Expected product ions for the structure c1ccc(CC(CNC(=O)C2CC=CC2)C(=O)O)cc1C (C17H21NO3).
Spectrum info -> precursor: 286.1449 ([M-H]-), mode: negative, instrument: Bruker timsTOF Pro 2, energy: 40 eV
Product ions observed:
192.105 <16%> "C11H14NO2-", 163.077 <13%> "C10H11O2-", 131.086 <3%> "C10H11-", 110.061 <100%> "C6H8NO-"
Ion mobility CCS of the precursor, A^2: 177.3
